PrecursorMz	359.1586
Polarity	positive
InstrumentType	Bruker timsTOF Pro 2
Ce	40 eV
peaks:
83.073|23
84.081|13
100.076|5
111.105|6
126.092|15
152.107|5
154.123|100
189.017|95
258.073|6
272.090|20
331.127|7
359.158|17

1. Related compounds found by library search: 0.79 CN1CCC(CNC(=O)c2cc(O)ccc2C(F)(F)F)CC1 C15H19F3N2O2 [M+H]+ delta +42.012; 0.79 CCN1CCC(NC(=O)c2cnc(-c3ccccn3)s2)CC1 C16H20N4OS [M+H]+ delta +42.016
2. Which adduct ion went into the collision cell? [M+H]+
3. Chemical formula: C17H21F3N2O3
4. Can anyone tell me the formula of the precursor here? C17H22F3N2O3+
5. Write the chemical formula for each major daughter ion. 189.017 C8H4F3O2+; 154.123 C9H16NO+; 83.073 C5H9N+
6. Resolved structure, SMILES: O=C(NC1CCN(C2CCOC2)CC1)c1ccc(OC(F)(F)F)cc1
